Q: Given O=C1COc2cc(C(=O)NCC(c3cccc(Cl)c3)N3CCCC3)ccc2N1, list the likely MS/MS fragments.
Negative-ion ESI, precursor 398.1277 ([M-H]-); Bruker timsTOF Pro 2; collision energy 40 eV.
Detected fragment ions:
> 30 %: m/z 203.0465; 147.0330
5–30 %: m/z 398.1279; 370.1325; 175.0517; 161.0484; 175.0277; 190.0388
≤ 5 %: m/z 173.0352; 191.0472; 327.0538; 163.0519
CCS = 207.7
